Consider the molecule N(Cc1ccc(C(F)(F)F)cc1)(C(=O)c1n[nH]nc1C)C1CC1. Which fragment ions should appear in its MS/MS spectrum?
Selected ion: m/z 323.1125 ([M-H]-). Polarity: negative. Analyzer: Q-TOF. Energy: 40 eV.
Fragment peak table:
mz,intensity,formula
65.9986,54,
92.0510,54,
94.0664,45,
108.0334,34,
109.0283,100,
145.0274,69,C7H4F3-
194.0795,37,
198.0302,53,
210.0542,55,C11H7F3N-
238.0486,58,
267.0621,34,C12H8F3N3O-
268.0707,39,C12H9F3N3O-
